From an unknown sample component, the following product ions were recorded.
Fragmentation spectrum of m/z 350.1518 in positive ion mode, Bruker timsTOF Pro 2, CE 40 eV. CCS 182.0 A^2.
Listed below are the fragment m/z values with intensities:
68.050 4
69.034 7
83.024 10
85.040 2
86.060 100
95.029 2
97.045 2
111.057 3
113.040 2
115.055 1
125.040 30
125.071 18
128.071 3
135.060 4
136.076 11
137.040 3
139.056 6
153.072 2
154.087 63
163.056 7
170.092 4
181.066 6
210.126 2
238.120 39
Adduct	[M+H]+
Neutral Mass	349.1438
Precursor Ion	C17H21FN3O4+
Fragments	136.076 C8H10NO+; 125.071 C6H9N2O+; 125.040 C7H6FO+; 86.060 C4H8NO+; 83.024 C3H3N2O+
Formula	C17H20FN3O4
Rdbe	9
Groups	amide, alcohol, benzene ring, pyrrolidine, aryl fluoride
Smiles	Cc1noc(C2CC(O)CN2C(=O)CCCOc2ccc(F)cc2)n1
Name	4-(4-fluorophenoxy)-1-[(2R,4R)-4-hydroxy-2-(3-methyl-1,2,4-oxadiazol-5-yl)pyrrolidin-1-yl]butan-1-one
